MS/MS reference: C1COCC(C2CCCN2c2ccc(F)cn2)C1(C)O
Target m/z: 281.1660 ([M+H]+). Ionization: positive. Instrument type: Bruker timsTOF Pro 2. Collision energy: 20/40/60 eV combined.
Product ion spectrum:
96.0254 Th, 12 C5H3FN+
123.0364 Th, 3 C6H4FN2+
125.0521 Th, 3 C6H6FN2+
150.0597 Th, 4 C8H7FN2+
163.0678 Th, 3 C9H8FN2+
165.0835 Th, 100 C9H10FN2+
263.1558 Th, 9 C15H20FN2O+
281.1662 Th, 12 C15H22FN2O2+
